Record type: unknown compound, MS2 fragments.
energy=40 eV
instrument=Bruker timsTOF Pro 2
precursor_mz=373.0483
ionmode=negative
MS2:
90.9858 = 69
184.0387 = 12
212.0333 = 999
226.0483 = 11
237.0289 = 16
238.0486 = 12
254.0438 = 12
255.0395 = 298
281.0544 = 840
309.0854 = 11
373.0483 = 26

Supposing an [M-H]- ion, M works out to 373.0483 + 1.0073 = 374.0556 Da.
187 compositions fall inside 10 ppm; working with C15H13F3N2O4S (+2.0 ppm; RDBE 9).
Explained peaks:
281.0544 C13H8F3N2O2-, loss of C2H4O2S
212.0333 C10H5F3NO-, loss of C5H7NO3S
90.9858 C2H3O2S-, loss of C13H9F3N2O2
For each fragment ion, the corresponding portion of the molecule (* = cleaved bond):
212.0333 *c1cc2ccc(C(F)(F)F)cc2[nH]c1=O
Annotation: O=C(c1cc2ccc(C(F)(F)F)cc2[nH]c1=O)N1CCS(=O)(=O)CC1, C15H13F3N2O4S
